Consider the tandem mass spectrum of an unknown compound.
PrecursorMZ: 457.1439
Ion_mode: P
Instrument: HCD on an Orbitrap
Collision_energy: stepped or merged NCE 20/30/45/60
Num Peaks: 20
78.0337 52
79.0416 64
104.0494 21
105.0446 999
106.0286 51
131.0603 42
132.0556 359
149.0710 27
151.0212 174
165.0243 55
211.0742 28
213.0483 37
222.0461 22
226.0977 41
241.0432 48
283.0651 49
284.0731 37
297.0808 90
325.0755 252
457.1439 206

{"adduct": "[M+H]+", "formula": "C24H20N6O2S", "class": "Azoles / Oxadiazoles", "name": "JW74", "smiles": "COc1ccc(-n2c(SCc3nc(-c4ccc(C)cc4)no3)nnc2-c2ccncc2)cc1"}
